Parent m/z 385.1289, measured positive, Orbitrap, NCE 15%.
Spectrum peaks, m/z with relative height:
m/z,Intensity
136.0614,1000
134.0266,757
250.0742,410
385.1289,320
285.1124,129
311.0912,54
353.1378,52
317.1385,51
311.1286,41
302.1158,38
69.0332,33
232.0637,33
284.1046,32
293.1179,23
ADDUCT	[M+H]+
FORMULA	C14H20N6O5S
NP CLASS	Carbohydrates; Nucleosides
GROUPS	carboxylic acid; alcohol; primary amine; aniline nitrogen; thioether; imidazole; pyrimidine
SMILES	C1(O)C(O)C(CSCCC(N)C(=O)O)OC1n1cnc2c(N)ncnc21
NAME	S-adenosylhomocysteine
MAIN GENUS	Homo
